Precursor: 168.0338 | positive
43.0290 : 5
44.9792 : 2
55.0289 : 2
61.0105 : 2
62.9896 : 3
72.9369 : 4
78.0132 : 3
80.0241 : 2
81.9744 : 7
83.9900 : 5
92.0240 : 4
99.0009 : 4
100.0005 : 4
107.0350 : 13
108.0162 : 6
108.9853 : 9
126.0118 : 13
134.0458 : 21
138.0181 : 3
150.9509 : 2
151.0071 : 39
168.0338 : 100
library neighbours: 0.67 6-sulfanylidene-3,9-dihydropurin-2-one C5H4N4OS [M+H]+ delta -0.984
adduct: [M+H]+
candidate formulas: C5H5N5S (-0.3 ppm), C6H11Cl2N (-2.0 ppm), C4H7ClFN3O (+2.1 ppm)
formula: C5H5N5S
fragments: 151.0071 C5H3N4S+; 134.0458 C5H4N5+
class: Purines and purine derivatives
np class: Alkaloids; Pseudoalkaloids
name: 6-Thioguanine
smiles: Nc1nc(S)c2[nH]cnc2n1
reported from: Paris polyphylla
instrument: Orbitrap ID-X, MSn scans merged into one pseudo-MS2
collision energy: stepped or merged NCE 20/30/40/45/60
